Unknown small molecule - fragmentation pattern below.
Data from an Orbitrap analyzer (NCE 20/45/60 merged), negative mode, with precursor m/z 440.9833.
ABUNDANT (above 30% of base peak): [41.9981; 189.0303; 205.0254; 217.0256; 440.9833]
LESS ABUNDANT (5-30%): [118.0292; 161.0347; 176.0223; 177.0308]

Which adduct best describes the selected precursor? [M-H]-
What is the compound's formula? C18H11BrN4O5
2D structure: O=c1[nH]c2cc3c(cc2c(=O)n1Cc1nc(-c2ccc(Br)cc2)no1)OCO3
